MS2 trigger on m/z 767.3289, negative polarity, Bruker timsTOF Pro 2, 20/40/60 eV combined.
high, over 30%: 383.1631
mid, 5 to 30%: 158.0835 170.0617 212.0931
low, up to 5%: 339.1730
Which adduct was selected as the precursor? [2M-H]-. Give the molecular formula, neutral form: C21H24N2O5. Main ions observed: 383.1631 C21H23N2O5-, 170.0617 C11H8NO-, 158.0835 C7H12NO3-. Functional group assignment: carboxylic acid; amide; benzene ring. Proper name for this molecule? 2-{3-[(naphthalen-2-yl)formamido]-N-(oxan-4-yl)propanamido}acetic acid. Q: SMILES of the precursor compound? c1ccc2cc(C(=O)NCCC(=O)N(CC(=O)O)C3CCOCC3)ccc2c1.
